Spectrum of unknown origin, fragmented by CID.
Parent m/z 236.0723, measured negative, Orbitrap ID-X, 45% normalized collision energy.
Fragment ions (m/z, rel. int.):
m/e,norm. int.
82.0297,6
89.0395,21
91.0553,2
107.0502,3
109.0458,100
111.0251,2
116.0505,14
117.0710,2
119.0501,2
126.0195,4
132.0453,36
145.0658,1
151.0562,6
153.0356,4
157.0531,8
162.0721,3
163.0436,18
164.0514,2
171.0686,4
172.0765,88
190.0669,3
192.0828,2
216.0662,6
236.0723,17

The [M-H]- assignment implies a neutral mass of 236.0723 + 1.0073 = 237.0796 Da.
Tolerance 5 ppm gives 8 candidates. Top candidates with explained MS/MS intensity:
C7H13ClFN5O +1.3 ppm, 80%
C6H13FN5O2P +2.1 ppm, 95%
C12H12FNO3 -2.3 ppm, 100%
C15H11NO2 +2.5 ppm, 55%
m/z 126.0195: C5H4NO3- (C12H12FNO3); unassigned (C6H13FN5O2P).
The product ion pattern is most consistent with C12H12FNO3 (mass error -2.3 ppm, RDBE 7).
MS2 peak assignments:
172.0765 C11H10NO-, loss of CHFO2
163.0436 C9H6FNO-, loss of C3H5O2
157.0531 C10H7NO-, loss of C2H4FO2
132.0453 C8H6NO-, loss of C4H5FO2
116.0505 C8H6N-, loss of C4H5FO3
109.0458 C7H6F-, loss of C5H5NO3
89.0395 C7H5-, loss of C5H6FNO3
Portions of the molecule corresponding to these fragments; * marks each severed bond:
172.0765 *c1ccc(C)cc1C(=O)NC1(*)CC1
132.0453 *NC(=O)c1cc(C)ccc1*
109.0458 *c1cc(C)ccc1F
89.0395 *c1ccc(C)cc1*
Hence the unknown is Cc1ccc(F)c(C(=O)NC2(C(=O)O)CC2)c1, corresponding to C12H12FNO3.
